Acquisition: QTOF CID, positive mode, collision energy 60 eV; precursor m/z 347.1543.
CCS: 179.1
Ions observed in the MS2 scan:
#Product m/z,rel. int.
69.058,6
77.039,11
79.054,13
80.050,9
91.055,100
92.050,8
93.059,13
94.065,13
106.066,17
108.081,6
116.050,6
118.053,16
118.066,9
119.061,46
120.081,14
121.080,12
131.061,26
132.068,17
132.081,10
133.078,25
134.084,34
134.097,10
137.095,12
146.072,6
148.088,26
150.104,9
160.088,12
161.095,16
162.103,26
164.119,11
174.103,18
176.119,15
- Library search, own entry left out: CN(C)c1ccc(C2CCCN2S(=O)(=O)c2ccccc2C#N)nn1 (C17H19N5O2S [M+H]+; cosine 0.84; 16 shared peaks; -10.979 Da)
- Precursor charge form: [M+H]+
- Enter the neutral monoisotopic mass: 346.1463
- Formula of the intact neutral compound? C17H22N4O2S
- Major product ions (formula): 174.103 C10H12N3+, 162.103 C9H12N3+, 148.088 C8H10N3+, 134.084 C8H10N2+, 132.068 C8H8N2+, 131.061 C8H7N2+, 119.061 C7H7N2+, 91.055 C7H7+
- The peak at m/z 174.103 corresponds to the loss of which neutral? C7H11NO2S
- Compute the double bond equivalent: 9
- Annotated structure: Cc1ccccc1S(=O)(=O)N1CCCC1c1ccc(N(C)C)nn1
